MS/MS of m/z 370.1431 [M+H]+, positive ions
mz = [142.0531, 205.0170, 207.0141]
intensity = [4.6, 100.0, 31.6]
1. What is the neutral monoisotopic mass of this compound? 369.1356
2. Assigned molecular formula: C19H20ClN5O
3. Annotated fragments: 205.0170 C10H6ClN2O+; 142.0531 C9H6N2+
4. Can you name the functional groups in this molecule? amide; benzene ring; piperidine; pyrazole; aryl chloride
5. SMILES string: Cc1n[nH]cc1C1CCN(C(=O)c2ccn(-c3ccccc3Cl)n2)CC1
6. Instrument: Bruker timsTOF Pro 2
7. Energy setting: 40 eV
8. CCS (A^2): 193.9
